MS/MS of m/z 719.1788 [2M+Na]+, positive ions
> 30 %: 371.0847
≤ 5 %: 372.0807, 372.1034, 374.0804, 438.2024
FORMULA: C17H17FN2O3S
RDBE: 10
INSTRUMENT: Bruker timsTOF Pro 2
COLLISION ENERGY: 20/40/60 eV combined
CCS: 250.3
